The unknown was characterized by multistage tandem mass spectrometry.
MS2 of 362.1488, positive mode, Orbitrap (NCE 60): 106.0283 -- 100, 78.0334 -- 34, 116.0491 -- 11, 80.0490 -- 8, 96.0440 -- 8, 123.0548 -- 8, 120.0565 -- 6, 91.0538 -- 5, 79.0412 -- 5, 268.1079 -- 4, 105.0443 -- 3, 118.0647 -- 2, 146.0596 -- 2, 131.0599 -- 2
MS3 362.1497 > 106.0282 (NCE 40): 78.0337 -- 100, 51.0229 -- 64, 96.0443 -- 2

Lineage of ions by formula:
C21H20N3O3+ -(C15H16N2O2)-> C6H4NO+
1. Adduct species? [M+H]+
2. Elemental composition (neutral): C21H19N3O3
3. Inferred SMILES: COc1ccc(C=NNC(=O)c2cccnc2)cc1COc1ccccc1
